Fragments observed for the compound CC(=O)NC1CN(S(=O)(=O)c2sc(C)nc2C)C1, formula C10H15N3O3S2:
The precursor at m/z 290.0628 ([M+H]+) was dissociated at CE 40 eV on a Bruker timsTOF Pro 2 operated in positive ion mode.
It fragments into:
s (30-100%): 112.022 [C5H6NS+]	113.030 [C5H7NS+]	114.038 [C5H8NS+]	175.984 [C5H6NO2S2+]
m (5-30%): 70.995	84.045 [C4H6NO+]	93.996 [CH4NO2S+]	136.007	177.034 [C5H9N2O3S+]	193.010 [C5H9N2O2S2+]	205.011 [C6H9N2O2S2+]
w (0-5%): 73.011	85.052 [C4H7NO+]	96.044 [C5H6NO+]	135.024 [C3H7N2O2S+]	193.995
CCS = 156.4
